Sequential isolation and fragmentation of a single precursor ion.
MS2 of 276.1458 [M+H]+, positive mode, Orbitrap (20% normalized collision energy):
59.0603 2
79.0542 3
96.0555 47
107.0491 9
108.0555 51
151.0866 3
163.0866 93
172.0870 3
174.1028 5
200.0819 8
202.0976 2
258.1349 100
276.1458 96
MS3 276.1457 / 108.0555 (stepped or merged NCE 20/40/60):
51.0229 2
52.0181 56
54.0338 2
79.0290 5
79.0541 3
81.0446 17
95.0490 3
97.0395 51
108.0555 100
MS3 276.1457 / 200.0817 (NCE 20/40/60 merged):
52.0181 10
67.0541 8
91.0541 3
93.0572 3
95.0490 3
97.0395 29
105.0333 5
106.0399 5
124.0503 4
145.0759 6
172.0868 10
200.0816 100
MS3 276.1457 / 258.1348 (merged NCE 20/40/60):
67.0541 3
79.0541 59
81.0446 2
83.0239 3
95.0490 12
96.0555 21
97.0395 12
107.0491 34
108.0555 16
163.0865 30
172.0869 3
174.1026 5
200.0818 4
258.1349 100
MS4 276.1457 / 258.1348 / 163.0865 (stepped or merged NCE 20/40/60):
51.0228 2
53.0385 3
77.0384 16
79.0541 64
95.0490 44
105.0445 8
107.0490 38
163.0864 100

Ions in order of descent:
C13H18N5O2+, minus C8H12N2O2 gives C5H6N3+
C13H18N5O2+, minus H2O gives C13H16N5O+, minus C4H5N3 gives C9H11N2O+
formula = C13H17N5O2
name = (1R,2R,4S)-4-(3-methyl-1,2,4-oxadiazol-5-yl)-2-{[(pyrazin-2-yl)amino]methyl}cyclopentan-1-ol
smiles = Cc1noc(C2CC(O)C(CNc3cnccn3)C2)n1
